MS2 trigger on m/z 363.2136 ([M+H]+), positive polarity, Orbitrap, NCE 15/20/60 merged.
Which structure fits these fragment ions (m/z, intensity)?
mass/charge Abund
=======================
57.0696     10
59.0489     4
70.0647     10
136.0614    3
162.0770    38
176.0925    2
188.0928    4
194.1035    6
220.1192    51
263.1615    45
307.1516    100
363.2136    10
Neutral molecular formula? C17H26N6O3
Top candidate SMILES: COCCn1cnc2c(N3CCN(C(=O)OC(C)(C)C)CC3)ncnc21
So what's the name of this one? tert-butyl 4-[9-(2-methoxyethyl)-9H-purin-6-yl]piperazine-1-carboxylate
